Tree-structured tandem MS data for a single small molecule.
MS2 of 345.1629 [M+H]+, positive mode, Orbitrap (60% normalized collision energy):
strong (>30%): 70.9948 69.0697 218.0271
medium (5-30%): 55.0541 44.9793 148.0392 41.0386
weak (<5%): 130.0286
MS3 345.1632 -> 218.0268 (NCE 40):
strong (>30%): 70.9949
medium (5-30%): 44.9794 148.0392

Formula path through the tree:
C19H25N2O2S+ -(C8H17N)-> C11H8NO2S+
Candidate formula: C19H24N2O2S. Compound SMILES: C(NC1CCCCC1(C)C)c1csc(-c2cccc(C(=O)O)c2)n1.
